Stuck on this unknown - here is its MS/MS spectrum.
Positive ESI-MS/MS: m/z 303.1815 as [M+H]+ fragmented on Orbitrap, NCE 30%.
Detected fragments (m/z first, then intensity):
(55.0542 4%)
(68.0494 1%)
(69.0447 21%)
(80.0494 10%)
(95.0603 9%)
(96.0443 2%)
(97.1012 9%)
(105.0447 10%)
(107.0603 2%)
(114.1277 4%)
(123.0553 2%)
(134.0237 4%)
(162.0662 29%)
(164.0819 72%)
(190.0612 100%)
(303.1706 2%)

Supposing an [M+H]+ ion, M works out to 303.1815 - 1.0073 = 302.1742 Da.
For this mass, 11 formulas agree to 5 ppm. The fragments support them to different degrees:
C16H22N4O2 -0.2 ppm, 100%
C8H24ClFN8O -1.1 ppm, 37%
C9H22N10S -2.4 ppm, 25%
C11H23ClN8 +2.7 ppm, 47%
C9H19FN10O +4.9 ppm, 52%
For C16H22N4O2, m/z 190.0612 corresponds to C9H8N3O2+; C9H19FN10O offers no such fragment.
Most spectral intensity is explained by C16H22N4O2; it sits at -0.2 ppm with RDBE 8.
Assign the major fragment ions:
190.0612 C9H8N3O2+, loss of C7H15N
164.0819 C8H10N3O+, loss of C8H13NO
162.0662 C8H8N3O+, loss of C8H15NO
105.0447 C6H5N2+, loss of C10H18N2O2
95.0603 C5H7N2+, loss of C11H16N2O2
80.0494 C5H6N+, loss of C11H17N3O2
69.0447 C3H5N2+, loss of C13H18N2O2
Rough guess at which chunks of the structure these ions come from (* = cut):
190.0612 *C(=O)c1cccn1Cc1noc(C)n1
164.0819 *c1cccn1Cc1noc(C)n1
162.0662 *c1cccn1Cc1noc(C)n1
80.0494 *Cn1cccc1*
These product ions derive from c1(Cn2cccc2C(=O)NC2CCCCCC2)noc(C)n1, molecular formula C16H22N4O2.
